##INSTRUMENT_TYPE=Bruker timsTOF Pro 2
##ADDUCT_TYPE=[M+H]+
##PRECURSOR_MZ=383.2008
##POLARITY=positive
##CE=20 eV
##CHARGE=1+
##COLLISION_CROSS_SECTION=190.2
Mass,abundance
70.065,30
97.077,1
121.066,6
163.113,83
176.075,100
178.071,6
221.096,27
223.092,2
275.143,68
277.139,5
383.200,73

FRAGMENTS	275.143 C12H23N2O3S+; 176.075 C7H14NO2S+; 163.113 C11H15O+
FORMULA	C19H30N2O4S
SMILES	CCCS(=O)(=O)N1CCCC1C(=O)NCC(C)(C)c1ccc(OC)cc1
NAME	N-[2-(4-methoxyphenyl)-2-methylpropyl]-1-(propane-1-sulfonyl)pyrrolidine-2-carboxamide
